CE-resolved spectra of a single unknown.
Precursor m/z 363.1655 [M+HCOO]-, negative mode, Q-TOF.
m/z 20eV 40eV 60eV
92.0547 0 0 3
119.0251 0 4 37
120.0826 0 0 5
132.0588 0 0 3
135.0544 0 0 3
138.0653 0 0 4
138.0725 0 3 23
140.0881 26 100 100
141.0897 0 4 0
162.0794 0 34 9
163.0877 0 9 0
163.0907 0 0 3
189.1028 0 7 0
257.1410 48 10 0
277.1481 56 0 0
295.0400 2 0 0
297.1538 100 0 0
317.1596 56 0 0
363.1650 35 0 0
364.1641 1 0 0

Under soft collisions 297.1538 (C14H19F2N4O-) leads; under hard collisions 140.0881 (C8H11FN-) leads.
Fragments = 317.1596 C14H20F3N4O-; 297.1538 C14H19F2N4O-; 257.1410 C14H17N4O-; 140.0881 C8H11FN-; 138.0725 C8H9FN-; 119.0251 C6H3N2O-
Formula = C14H21F3N4O
Smiles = c1cnn(CCNC(=O)NC2CCCCC2CC(F)(F)F)c1
